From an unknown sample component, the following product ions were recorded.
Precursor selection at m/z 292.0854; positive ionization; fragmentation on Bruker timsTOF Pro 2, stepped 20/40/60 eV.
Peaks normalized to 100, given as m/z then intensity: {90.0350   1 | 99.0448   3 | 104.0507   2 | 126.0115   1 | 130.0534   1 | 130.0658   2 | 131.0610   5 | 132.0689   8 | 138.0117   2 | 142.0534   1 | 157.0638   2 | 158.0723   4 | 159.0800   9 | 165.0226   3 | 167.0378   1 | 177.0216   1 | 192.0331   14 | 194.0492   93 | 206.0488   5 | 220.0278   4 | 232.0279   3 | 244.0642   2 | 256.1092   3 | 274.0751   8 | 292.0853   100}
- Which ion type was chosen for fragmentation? [M+H]+
- Monoisotopic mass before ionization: 291.0775
- Annotate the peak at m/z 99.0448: C5H7O2+
- Assigned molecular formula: C14H14ClN3O2
- SMILES: O=C(Nc1ccc(Cl)cc1-n1cccn1)C1CCOC1
- What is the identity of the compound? N-[4-chloro-2-(1H-pyrazol-1-yl)phenyl]oxolane-3-carboxamide
